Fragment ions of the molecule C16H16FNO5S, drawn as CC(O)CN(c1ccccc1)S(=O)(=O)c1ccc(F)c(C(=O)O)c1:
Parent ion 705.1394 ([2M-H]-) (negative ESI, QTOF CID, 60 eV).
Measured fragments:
'250.034' '1000' / '93.035' '71' / '174.986' '67'
